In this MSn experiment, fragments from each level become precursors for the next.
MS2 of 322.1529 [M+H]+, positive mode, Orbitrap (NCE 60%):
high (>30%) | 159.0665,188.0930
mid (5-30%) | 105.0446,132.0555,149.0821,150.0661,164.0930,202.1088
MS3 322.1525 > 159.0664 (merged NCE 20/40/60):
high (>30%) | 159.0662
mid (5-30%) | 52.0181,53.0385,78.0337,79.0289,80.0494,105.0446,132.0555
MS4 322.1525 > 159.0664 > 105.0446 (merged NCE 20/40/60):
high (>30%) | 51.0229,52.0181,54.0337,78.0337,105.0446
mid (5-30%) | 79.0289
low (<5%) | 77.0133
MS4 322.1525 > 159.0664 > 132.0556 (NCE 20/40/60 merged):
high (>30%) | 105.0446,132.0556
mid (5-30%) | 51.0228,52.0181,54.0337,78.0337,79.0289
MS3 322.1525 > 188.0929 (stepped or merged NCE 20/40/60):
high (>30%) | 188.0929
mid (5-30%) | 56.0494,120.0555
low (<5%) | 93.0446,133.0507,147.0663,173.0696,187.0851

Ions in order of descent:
C15H16N9+ -(C7H9N5)-> C8H7N4+ -(C2H2N2)-> C6H5N2+
C15H16N9+ -(C7H9N5)-> C8H7N4+ -(CHN)-> C7H6N3+
C15H16N9+ -(C6H6N4)-> C9H10N5+
Elemental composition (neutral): C15H15N9
Inferred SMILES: N1(c2nccnc2C#N)CC(N(C)c2ncnc3c2ncn3C)C1
